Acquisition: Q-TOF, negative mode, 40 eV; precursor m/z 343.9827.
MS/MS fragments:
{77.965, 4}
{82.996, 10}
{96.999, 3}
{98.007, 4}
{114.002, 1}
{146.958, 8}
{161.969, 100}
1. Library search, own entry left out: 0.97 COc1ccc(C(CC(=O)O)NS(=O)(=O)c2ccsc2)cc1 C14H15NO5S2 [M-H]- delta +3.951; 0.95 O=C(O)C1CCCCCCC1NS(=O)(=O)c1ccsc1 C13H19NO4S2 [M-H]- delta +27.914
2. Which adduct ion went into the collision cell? [M-H]-
3. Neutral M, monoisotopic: 344.9896
4. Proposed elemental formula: C13H12ClNO4S2
5. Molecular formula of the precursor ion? C13H11ClNO4S2-
6. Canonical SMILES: S(=O)(=O)(NC(CC(=O)O)c1cccc(Cl)c1)c1ccsc1
